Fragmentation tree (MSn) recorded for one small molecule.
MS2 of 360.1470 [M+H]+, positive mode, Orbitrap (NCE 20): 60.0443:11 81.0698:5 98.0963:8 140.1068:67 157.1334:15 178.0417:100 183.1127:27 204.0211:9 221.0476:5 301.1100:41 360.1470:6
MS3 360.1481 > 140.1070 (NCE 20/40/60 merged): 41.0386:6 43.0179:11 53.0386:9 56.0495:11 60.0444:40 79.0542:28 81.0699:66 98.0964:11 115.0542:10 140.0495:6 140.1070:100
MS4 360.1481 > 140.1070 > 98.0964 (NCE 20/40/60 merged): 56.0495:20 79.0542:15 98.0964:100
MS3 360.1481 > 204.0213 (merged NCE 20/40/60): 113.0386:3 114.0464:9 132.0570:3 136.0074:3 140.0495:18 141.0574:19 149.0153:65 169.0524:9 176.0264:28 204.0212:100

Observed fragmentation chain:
C19H23ClN3O2+ -(C11H9ClN2O)-> C8H14NO+ -(C2H2O)-> C6H12N+
C19H23ClN3O2+ -(C8H16N2O)-> C11H7ClNO+
{"formula": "C19H22ClN3O2", "smiles": "CC(=O)NC1CCC(NC(=O)c2cc(-c3ccc(Cl)cc3)c[nH]2)CC1", "name": "4-(4-chlorophenyl)-N-(4-acetamidocyclohexyl)-1H-pyrrole-2-carboxamide"}
